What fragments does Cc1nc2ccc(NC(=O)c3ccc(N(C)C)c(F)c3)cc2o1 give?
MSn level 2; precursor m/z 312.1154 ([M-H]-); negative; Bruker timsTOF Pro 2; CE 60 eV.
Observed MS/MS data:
- above 30% of base peak: 173.0352 [C9H5N2O2-], 122.0414 [C7H5FN-], 118.0669, 75.0245 [C6H3-]
- 5-30%: 296.0849 [C16H11FN3O2-], 102.0352 [C7H4N-]
- below 5%: 138.0736 [C8H9FN-], 123.0514
CCS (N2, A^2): 180.5
